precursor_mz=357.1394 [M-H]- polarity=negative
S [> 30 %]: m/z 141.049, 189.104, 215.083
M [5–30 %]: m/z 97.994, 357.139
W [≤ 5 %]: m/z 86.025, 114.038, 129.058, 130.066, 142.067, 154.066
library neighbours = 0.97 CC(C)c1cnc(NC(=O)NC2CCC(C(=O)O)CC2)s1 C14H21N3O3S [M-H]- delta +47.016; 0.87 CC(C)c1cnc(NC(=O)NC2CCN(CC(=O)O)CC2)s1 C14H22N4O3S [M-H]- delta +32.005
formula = C18H22N4O2S
fragments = 215.083 C12H11N2O2-, 189.104 C11H13N2O-, 141.049 C6H9N2S-, 97.994 C3H2N2S-
smiles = C(CC)c1cnc(NC(=O)NC(CO)Cc2c[nH]c3ccccc23)s1
name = 1-[1-hydroxy-3-(1H-indol-3-yl)propan-2-yl]-3-(5-propyl-1,3-thiazol-2-yl)urea
instrument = Bruker timsTOF Pro 2
collision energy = stepped 20/40/60 eV
ccs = 193.4
